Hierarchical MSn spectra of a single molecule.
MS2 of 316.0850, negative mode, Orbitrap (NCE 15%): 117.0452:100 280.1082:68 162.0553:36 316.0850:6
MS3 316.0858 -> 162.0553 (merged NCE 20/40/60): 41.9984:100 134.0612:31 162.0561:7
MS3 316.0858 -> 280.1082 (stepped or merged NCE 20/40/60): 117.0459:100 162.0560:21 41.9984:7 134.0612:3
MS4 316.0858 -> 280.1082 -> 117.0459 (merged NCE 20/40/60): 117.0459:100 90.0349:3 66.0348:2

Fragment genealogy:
C16H15ClN3O2- -(C7H7ClN2)-> C9H8NO2-
C16H15ClN3O2- -(ClH)-> C16H14N3O2- -(C9H9NO2)-> C7H5N2-
{"adduct": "[M+Cl]-", "formula": "C16H15N3O2", "smiles": "N#Cc1ccc(NC(=O)NCC(O)c2ccccc2)cc1"}
